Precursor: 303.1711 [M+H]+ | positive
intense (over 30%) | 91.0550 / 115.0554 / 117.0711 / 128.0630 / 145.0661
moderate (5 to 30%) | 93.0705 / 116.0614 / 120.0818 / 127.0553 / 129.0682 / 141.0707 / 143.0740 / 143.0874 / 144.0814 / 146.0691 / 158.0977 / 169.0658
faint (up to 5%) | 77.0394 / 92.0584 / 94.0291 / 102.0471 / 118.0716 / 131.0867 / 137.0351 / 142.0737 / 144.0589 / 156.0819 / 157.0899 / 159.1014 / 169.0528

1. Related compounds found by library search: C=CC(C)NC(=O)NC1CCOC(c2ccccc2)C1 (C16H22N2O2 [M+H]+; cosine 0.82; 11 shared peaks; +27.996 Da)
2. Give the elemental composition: C17H22N2O3
3. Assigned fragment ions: 169.0658 C12H9O+; 158.0977 C11H12N+; 143.0874 C11H11+; 141.0707 C11H9+; 120.0818 C8H10N+; 93.0705 C7H9+; 91.0550 C7H7+
4. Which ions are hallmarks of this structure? 91.0550 = benzyl/tropylium, 77.0394 = phenyl
5. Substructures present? ester, urea, benzene ring
6. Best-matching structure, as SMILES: CC1=C(C(=O)OC(C)(C)C)C(c2ccc(C)cc2)NC(=O)N1
7. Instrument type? Bruker timsTOF Pro 2
8. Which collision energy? 60 eV
9. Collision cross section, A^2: 177.3
